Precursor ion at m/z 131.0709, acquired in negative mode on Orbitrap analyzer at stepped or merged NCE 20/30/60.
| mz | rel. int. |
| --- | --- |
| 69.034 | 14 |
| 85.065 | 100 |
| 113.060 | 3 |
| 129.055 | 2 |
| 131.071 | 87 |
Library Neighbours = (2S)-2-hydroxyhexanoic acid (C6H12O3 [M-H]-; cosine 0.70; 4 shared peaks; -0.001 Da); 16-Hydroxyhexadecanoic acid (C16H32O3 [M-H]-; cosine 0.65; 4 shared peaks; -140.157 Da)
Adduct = [M-H]-
Formula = C6H12O3
Class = Lipids and lipid-like molecules > Fatty Acyls > Fatty acids and conjugates
Name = (R)-2-Hydroxy-4-methylpentanoic acid
Smiles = OC(=O)C(O)CC(C)C
Reported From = Homo sapiens, Annona muricata
